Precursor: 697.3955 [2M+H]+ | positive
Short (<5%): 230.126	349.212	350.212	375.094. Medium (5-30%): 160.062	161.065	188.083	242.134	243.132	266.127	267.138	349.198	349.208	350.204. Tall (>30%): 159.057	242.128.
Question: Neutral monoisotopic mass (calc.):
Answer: 348.1950
Question: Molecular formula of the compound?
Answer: C21H24N4O
Question: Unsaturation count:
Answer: 12
Question: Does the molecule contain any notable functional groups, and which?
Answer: amide; aniline nitrogen; benzene ring; pyridine; piperidine; imidazole
Question: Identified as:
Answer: 1-{7-methylimidazo[1,2-a]pyridine-2-carbonyl}-N-(2-methylphenyl)piperidin-4-amine
Question: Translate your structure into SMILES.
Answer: Cc1ccn2cc(C(=O)N3CCC(Nc4ccccc4C)CC3)nc2c1
Question: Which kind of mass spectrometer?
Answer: Bruker timsTOF Pro 2
Question: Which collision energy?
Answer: 60 eV
